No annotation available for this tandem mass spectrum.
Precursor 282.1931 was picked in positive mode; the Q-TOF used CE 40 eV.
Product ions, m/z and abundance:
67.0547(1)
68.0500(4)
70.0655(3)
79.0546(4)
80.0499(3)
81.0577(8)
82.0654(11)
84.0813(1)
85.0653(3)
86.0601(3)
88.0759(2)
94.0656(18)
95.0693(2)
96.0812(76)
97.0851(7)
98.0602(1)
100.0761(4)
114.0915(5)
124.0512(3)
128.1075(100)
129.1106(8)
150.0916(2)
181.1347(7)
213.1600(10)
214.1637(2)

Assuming [M+H]+, what neutral mass results? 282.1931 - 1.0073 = 281.1858 Da.
Accurate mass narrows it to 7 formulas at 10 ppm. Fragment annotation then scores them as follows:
C10H24FN5O3 -1.8 ppm, 48%
C13H23N5O2 +2.3 ppm, 94%
C11H28N3O3P -3.6 ppm, 47%
C8H24ClN9 +5.3 ppm, 44%
Most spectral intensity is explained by C13H23N5O2; it sits at +2.3 ppm with RDBE 5.
Interpretation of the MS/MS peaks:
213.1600 C11H21N2O2+, loss of C2H3N3
181.1347 C10H17N2O+, loss of C3H7N3O
128.1075 C7H14NO+, loss of C6H10N4O
114.0915 C6H12NO+, loss of C7H12N4O
96.0812 C6H10N+, loss of C7H14N4O2
94.0656 C6H8N+, loss of C7H16N4O2
82.0654 C5H8N+, loss of C8H16N4O2
81.0577 C5H7N+, loss of C8H17N4O2
79.0546 C6H7+, loss of C7H17N5O2
Product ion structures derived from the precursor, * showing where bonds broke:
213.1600 *CCC(=O)N(C)CC1CC(OC)CN1C
181.1347 *CCC(=O)N(C)CC1CC(*)CN1C
128.1075 *CC1CC(OC)CN1C
114.0915 *C1CC(OC)CN1C
Result: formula C13H23N5O2, SMILES COC1CC(CN(C)C(=O)CCn2cncn2)N(C)C1
